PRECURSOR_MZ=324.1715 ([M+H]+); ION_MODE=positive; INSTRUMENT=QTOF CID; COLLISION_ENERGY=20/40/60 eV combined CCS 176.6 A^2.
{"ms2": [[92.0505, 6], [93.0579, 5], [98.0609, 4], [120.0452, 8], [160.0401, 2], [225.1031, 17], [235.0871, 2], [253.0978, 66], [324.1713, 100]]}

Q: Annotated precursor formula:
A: C19H22N3O2+
Q: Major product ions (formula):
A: 253.0978 C15H13N2O2+; 225.1031 C14H13N2O+; 120.0452 C7H6NO+; 98.0609 C5H8NO+; 93.0579 C6H7N+; 92.0505 C6H6N+
Q: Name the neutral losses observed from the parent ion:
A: C4H9N (pyrrolidine) to 253.0978
Q: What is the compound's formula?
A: C19H21N3O2
Q: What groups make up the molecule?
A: amide, benzene ring, pyridine, pyrrolidine
Q: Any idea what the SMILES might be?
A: Cc1cc(C(=O)Nc2cccc(C(=O)N3CCCC3)c2C)ccn1
